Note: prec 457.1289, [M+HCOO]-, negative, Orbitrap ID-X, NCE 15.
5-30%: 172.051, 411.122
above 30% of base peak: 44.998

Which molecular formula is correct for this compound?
C21H21ClN4O3
Parent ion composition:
C22H22ClN4O5-
Any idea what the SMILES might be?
Cc1cc(OCC(=O)NCCCn2nc(-c3ccncc3)ccc2=O)ccc1Cl
